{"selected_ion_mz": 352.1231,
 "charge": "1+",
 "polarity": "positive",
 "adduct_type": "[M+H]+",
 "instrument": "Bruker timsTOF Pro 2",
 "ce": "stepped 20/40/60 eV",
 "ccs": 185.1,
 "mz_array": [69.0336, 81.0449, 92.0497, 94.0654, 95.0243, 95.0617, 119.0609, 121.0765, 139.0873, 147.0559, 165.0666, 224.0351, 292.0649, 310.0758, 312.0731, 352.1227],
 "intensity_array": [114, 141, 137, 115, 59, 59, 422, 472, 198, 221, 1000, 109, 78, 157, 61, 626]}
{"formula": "C17H19ClFN3O2", "smiles": "n1(C(C)C)nccc1C1OCCC1C(=O)Nc1ccc(F)c(Cl)c1"}
